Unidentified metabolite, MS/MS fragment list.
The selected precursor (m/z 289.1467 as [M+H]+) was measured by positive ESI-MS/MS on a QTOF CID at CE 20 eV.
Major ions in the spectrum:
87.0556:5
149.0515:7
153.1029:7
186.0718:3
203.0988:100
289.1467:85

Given [M+H]+, one obtains M = 289.1467 - 1.0073 = 288.1394 Da.
Taking C15H17FN4O from the 22 candidates at 10 ppm (+2.7 ppm error, RDBE 9).
Identify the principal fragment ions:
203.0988 C12H12FN2+, loss of C3H6N2O
153.1029 C8H13N2O+, loss of C7H5FN2
149.0515 C8H6FN2+, loss of C7H12N2O
87.0556 C3H7N2O+, loss of C12H11FN2
The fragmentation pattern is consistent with N#Cc1c(F)cccc1N1CCC(N2CCNC2=O)CC1, formula C15H17FN4O.
